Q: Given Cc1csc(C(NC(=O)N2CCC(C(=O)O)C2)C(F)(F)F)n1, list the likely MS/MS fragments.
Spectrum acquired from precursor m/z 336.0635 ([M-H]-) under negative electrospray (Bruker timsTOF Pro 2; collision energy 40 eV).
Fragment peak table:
# large
114.0565
# medium
148.0384,232.0437
# small
85.0278,221.0015,232.0382
CCS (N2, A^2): 180.8
